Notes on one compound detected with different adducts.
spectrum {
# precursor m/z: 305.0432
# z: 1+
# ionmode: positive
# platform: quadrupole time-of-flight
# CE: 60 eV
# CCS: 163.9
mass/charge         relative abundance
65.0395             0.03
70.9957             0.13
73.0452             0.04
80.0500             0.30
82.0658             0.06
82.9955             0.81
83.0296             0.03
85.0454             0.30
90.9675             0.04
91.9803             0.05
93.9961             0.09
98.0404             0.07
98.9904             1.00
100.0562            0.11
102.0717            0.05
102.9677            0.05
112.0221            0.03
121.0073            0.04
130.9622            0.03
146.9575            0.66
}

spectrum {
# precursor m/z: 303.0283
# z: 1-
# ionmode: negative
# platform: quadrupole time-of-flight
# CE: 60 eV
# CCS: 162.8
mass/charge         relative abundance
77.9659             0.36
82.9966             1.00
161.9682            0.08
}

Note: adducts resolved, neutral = 304.0359 from 305.0432 as [M+H]+, 304.0356 from 303.0283 as [M-H]-.
Question: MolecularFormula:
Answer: C11H13FN2O3S2
Question: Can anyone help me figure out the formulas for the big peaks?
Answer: from the [M-H]- precursor, 161.9682 C4H4NO2S2-, 82.9966 C4H3S-, 77.9659 NO2S-
Question: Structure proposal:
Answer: O=C(CNS(=O)(=O)c1cccs1)N1CCC=C(F)C1
Question: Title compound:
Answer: N-[2-(5-fluoro-1,2,3,6-tetrahydropyridin-1-yl)-2-oxoethyl]thiophene-2-sulfonamide
